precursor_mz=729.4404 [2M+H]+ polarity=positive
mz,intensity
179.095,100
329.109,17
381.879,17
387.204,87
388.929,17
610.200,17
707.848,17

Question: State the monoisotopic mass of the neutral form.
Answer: 364.2162
Question: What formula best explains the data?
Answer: C20H29FN2O3
Question: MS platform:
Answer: Bruker timsTOF Pro 2
Question: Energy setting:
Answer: 60 eV
Question: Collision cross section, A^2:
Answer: 263.7
